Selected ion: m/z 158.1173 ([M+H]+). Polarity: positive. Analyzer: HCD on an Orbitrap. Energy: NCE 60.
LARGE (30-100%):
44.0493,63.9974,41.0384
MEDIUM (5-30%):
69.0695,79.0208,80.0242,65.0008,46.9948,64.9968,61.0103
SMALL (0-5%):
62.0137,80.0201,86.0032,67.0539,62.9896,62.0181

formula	C8H15NO2
smiles	CC(NC1CCCC1)C(=O)O
